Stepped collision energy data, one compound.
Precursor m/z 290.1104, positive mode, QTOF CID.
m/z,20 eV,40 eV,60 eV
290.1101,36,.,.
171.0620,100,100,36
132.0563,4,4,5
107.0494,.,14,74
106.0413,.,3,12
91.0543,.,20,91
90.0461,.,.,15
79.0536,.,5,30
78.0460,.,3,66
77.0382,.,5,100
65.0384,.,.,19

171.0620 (C9H9F2O+) is most intense at low collision energy but is overtaken by 77.0382 (C6H5+) at high collision energy.
What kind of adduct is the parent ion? [M+H]+. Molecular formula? C15H13F2N3O. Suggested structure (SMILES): N#Cc1ccnc(NCc2cccc(OCC(F)F)c2)c1. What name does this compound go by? 2-({[3-(2,2-difluoroethoxy)phenyl]methyl}amino)pyridine-4-carbonitrile.
